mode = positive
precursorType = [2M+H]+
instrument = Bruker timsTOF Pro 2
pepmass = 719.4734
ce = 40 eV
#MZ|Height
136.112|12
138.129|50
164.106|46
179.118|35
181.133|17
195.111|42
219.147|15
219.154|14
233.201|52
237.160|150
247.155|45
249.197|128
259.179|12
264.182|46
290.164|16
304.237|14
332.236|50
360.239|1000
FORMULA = C19H29N5O2
FRAGMENTS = 360.239 C19H30N5O2+; 249.197 C15H25N2O+; 237.160 C13H21N2O2+; 233.201 C15H25N2+; 138.129 C9H16N+
SMILES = Cc1n[nH]nc1C(=O)N1CCC2(CCCC2NC(=O)CC2CC2C)CC1
